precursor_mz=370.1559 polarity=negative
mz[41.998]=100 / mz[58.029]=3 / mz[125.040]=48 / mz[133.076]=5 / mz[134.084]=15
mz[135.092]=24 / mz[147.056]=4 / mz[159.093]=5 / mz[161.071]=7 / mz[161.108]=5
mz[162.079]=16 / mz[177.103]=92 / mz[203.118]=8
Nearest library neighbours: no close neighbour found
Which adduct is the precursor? [M-H]-
Monoisotopic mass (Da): 371.1645
Top-ranked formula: C20H22FN3O3
Functional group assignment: amide, urea, benzene ring, aryl fluoride
In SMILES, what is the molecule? CC(=O)Nc1c(C)cc(NC(=O)NC2COc3ccc(F)cc3C2)cc1C
Which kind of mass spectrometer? Orbitrap ID-X
CE: NCE 60%
